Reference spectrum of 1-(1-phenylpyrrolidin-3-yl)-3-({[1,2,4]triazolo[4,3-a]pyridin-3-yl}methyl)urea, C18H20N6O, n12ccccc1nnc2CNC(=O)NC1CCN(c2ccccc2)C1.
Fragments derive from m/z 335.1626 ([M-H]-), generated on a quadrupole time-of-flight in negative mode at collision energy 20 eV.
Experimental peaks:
<productMz>118.041 147.067 173.047 187.087 216.114 217.143 287.163 335.162</productMz>
<I>39 13 56 3 18 4 4 100</I>
